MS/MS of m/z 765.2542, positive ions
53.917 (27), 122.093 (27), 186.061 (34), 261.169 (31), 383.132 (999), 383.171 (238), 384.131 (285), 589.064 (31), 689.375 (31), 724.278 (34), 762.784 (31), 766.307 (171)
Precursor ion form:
[2M+H]+
Best-fit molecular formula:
C20H16F2N4O2
Substructure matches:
amide; lactam; benzene ring; pyrazole; aryl fluoride
What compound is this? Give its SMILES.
Cc1cn(-c2c(F)cccc2F)nc1C(=O)Nc1ccc2c(c1)CCC(=O)N2
Which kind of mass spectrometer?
Bruker timsTOF Pro 2
Which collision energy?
20 eV
CCS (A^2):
254.9
